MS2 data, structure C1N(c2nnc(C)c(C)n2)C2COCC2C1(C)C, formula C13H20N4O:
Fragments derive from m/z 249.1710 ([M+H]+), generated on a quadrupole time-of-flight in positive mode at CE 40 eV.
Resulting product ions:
108.057 22 C5H6N3+
110.072 9 C5H8N3+
125.083 16 C5H9N4+
137.082 26 C6H9N4+
149.083 24 C7H9N4+
163.099 11 C8H11N4+
167.093 7 C7H11N4O+
179.129 10 C9H15N4+
203.130 27 C11H15N4+
219.161 15 C12H19N4+
231.161 9 C13H19N4+
249.171 100 C13H21N4O+
Ion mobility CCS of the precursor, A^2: 158.2
